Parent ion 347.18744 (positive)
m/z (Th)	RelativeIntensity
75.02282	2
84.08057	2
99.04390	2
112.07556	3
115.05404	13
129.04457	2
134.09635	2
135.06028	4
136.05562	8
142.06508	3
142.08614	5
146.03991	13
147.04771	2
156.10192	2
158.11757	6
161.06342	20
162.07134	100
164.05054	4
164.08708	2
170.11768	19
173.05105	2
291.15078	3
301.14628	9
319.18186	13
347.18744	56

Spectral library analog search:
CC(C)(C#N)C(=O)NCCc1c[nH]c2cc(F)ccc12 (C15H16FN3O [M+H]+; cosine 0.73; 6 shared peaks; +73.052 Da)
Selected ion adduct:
[M+H]+
What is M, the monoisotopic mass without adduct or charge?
346.1805
Formulas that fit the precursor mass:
C18H23FN4O2 (-1.0 ppm), C21H22N4O (+2.3 ppm), C19H27N2O2P (-2.5 ppm); 23 CHNOPSFCl formulas within 5 ppm
Proposed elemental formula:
C18H23FN4O2
SMILES:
CCOC(=O)C1CCN(Cc2nnn(-c3ccc(F)cc3)c2C)CC1
Compound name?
ETHYL 1-{[1-(4-FLUOROPHENYL)-5-METHYL-1H-1,2,3-TRIAZOL-4-YL]METHYL}PIPERIDINE-4-CARBOXYLATE
Instrument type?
Orbitrap ID-X, MSn scans merged into one pseudo-MS2
CE:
NCE 20/30/40/60 merged
